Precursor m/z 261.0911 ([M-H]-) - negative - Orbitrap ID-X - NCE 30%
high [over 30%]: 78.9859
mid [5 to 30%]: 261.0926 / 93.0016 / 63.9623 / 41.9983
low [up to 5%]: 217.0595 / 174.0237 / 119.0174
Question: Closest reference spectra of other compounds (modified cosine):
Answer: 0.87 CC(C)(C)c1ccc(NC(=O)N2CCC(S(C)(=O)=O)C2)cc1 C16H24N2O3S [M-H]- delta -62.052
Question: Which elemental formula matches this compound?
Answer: C10H18N2O4S
Question: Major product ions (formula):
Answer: 93.0016 C2H5O2S-, 78.9859 CH3O2S-, 63.9623 O2S-
Question: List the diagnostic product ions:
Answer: 41.9983 = cyanate
Question: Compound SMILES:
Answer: O=C(NC1CCCS(=O)(=O)C1)N1CCOCC1
